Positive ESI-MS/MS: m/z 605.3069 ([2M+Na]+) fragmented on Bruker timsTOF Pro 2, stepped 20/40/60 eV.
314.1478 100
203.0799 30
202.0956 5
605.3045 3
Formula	C15H21N3O3
Groups	carboxylic acid; amide; pyrazole
Smiles	O=C(NC1(C(=O)O)CCCC1)c1ccn(C2CCCC2)n1
